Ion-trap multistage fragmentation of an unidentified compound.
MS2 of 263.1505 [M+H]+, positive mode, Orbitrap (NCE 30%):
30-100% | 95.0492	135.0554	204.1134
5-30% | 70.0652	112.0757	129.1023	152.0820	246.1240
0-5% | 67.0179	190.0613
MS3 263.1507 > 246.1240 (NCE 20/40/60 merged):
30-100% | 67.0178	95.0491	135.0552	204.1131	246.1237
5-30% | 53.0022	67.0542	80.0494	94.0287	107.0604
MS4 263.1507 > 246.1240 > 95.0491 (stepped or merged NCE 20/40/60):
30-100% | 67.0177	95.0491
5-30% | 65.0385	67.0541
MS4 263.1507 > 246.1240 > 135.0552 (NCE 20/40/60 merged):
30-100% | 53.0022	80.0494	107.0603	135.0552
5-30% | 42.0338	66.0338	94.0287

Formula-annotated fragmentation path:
C13H19N4O2+ -(H3N)-> C13H16N3O2+ -(C7H9N3O)-> C6H7O+
C13H19N4O2+ -(H3N)-> C13H16N3O2+ -(C6H9NO)-> C7H7N2O+
Q: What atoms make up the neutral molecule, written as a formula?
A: C13H18N4O2
Q: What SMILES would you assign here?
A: O=C(N)CC1(NC(=O)c2cnc(C)nc2C)CCC1
